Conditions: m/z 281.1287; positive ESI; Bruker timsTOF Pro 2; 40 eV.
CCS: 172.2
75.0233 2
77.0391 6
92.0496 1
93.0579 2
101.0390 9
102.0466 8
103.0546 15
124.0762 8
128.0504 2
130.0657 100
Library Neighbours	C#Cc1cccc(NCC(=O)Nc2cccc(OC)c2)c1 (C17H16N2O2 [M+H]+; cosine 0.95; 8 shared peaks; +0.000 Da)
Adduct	[M+H]+
Formula	C17H16N2O2
Precursor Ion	C17H17N2O2+
Fragments	130.0657 C9H8N+; 103.0546 C8H7+; 101.0390 C8H5+
Rdbe	11
Groups	amide, methoxy, aniline nitrogen, benzene ring, alkyne
Smiles	c1cc(OC)ccc1NC(=O)CNc1cccc(C#C)c1
